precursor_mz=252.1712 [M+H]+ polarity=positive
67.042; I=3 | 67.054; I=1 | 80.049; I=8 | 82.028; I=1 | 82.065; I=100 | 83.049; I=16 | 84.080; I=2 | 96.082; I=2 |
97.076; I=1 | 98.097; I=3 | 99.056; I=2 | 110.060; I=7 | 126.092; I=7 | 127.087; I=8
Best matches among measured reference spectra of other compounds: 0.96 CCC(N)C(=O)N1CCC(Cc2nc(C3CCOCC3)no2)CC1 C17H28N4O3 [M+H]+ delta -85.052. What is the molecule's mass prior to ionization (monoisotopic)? 251.1634. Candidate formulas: C13H21N3O2 (+2.2 ppm), C10H22FN3O3 (-2.4 ppm), C11H26NO3P (-4.4 ppm), C12H26ClNO2 (-5.1 ppm), C8H22ClN7 (+5.6 ppm). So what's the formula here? C13H21N3O2. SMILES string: C1CC(Cc2nc(C3CCOCC3)no2)CCN1. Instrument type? Bruker timsTOF Pro 2. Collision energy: 40 eV. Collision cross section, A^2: 156.6.
